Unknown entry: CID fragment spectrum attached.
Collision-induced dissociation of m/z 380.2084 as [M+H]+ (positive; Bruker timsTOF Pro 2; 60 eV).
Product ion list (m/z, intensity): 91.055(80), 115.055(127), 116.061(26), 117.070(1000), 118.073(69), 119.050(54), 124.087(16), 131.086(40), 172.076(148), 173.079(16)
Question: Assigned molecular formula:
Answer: C21H25N5O2
Question: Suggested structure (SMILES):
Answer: Cc1ccc(-c2cnc(CCC(=O)N3CCN(c4cnn(C)c4)CC3)o2)cc1
